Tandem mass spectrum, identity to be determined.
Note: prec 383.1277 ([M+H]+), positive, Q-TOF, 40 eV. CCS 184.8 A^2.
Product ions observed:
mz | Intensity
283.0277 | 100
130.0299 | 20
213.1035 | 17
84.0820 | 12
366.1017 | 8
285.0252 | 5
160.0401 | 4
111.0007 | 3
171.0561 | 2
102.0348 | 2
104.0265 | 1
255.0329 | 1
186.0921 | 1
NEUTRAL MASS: 382.1197
PRECURSOR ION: C20H20ClN4O2+
FRAGMENTS: 366.1017 C20H17ClN3O2+, 283.0277 C15H8ClN2O2+, 130.0299 C8H4NO+, 84.0820 C5H10N+
NEUTRAL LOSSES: H3N (ammonia) to 366.1017
FORMULA: C20H19ClN4O2
RDBE: 13
GROUPS: amide, secondary amine, benzene ring, pyrrolidine, aryl chloride
SMILES: O=C(NCC1CCCN1)c1ccccc1-c1nc(-c2cccc(Cl)c2)no1
